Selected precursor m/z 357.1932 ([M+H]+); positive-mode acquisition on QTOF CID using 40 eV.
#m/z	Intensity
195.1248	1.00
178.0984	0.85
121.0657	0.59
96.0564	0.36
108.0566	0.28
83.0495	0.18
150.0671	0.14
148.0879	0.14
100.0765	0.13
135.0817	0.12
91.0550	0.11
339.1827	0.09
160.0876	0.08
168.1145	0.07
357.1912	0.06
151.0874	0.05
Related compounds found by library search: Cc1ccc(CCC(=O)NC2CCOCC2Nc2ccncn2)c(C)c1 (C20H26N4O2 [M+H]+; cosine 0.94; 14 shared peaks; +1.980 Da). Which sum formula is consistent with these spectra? C19H24N4O3. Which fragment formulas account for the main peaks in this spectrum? 195.1248 C9H15N4O+, 178.0984 C9H12N3O+, 121.0657 C8H9O+, 108.0566 C5H6N3+, 96.0564 C4H6N3+. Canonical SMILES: n1cnccc1NC1COCCC1NC(=O)CCc1ccccc1OC.
